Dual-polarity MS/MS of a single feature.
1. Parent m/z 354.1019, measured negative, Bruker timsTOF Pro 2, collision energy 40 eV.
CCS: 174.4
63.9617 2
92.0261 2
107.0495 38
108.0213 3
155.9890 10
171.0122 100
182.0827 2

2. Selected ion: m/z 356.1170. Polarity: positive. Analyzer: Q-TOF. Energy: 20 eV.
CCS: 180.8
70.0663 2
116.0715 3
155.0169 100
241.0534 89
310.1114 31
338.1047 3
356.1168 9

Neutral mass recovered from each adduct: 355.1092 from 354.1019 as [M-H]-; 355.1097 from 356.1170 as [M+H]+.
Q: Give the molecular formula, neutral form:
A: C16H21NO6S
Q: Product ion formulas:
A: from the [M-H]- precursor, 171.0122 C7H7O3S-, 155.9890 C6H4O3S-, 108.0213 C6H4O2-, 107.0495 C7H7O-
Q: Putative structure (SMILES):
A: COc1ccc(S(=O)(=O)CC(C)C(=O)N2CCCC2C(=O)O)cc1
